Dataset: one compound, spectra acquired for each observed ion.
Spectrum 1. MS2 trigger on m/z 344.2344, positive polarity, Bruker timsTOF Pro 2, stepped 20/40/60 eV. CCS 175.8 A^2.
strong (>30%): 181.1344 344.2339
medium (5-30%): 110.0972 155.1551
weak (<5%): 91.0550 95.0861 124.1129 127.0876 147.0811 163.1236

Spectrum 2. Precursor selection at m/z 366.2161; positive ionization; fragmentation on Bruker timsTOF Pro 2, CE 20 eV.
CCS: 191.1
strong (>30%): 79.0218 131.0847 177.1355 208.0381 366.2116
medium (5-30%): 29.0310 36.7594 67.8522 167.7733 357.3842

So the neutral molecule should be 343.2271 from 344.2344 as [M+H]+; 343.2269 from 366.2161 as [M+Na]+.
Neutral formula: C20H29N3O2. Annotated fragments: from the [M+H]+ precursor, 181.1344 C10H17N2O+, 155.1551 C9H19N2+, 147.0811 C10H11O+, 124.1129 C8H14N+, 110.0972 C7H12N+. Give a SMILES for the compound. CN1CCC2C(CCCN2C(=O)NCC2CCOc3ccccc32)C1.
